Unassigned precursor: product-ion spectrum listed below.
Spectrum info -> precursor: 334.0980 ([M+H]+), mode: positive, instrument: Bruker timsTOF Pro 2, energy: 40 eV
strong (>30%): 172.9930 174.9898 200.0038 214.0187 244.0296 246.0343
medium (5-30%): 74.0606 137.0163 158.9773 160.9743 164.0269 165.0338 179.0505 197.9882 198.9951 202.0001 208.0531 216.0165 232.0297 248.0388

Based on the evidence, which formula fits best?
C15H21Cl2NO3
What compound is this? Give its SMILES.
CCOCC(O)CN1CCOC(c2ccc(Cl)c(Cl)c2)C1
Putative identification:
1-[2-(3,4-dichlorophenyl)morpholin-4-yl]-3-ethoxypropan-2-ol
